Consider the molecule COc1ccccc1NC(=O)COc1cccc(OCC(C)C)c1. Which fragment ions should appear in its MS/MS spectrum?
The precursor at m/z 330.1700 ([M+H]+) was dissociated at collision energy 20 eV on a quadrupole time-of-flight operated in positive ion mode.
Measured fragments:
**large (> 30 %)** 136.0760 [C8H10NO+] 179.1071 [C11H15O2+]
**medium (5–30 %)** 111.0441 [C6H7O2+] 123.0443 [C7H7O2+] 124.0760 [C7H10NO+] 151.0392 [C8H7O3+] 167.1069 [C10H15O2+] 207.1024 [C12H15O3+] 274.1072 [C15H16NO4+] 330.1699 [C19H24NO4+]
CCS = 187.2
